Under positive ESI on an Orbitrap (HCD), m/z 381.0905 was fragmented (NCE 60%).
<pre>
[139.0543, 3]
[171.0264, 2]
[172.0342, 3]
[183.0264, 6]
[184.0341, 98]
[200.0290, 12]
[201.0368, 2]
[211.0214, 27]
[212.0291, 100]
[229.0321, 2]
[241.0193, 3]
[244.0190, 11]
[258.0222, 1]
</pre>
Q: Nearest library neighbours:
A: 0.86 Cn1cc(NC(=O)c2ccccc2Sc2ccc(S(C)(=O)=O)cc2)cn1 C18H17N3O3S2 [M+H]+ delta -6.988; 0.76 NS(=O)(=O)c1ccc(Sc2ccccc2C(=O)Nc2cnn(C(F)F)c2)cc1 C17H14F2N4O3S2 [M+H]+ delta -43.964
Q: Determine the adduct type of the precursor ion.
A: [M+H]+
Q: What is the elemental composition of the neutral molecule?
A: C20H16N2O4S
Q: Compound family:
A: Benzene and substituted derivatives / Anilides
Q: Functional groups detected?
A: amide; methoxy; nitro; benzene ring
Q: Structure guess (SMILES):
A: COc1ccccc1NC(=O)c1ccccc1Sc1ccc([N+](=O)[O-])cc1
Q: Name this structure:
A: RN-18
